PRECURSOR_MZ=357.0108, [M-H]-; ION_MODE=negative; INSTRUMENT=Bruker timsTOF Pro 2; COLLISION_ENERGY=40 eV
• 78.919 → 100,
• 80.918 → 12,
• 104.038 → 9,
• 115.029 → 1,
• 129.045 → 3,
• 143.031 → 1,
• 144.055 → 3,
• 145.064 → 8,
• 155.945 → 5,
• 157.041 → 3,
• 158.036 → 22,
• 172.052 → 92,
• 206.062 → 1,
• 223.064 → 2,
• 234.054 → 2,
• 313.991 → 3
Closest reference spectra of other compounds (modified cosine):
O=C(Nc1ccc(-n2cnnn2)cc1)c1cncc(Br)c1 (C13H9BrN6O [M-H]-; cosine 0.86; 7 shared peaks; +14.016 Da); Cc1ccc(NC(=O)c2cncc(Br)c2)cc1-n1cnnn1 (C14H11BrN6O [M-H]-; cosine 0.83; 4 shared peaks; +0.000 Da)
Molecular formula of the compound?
C14H11BrN6O
Top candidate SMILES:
Cc1nnnn1-c1cccc(NC(=O)c2cncc(Br)c2)c1
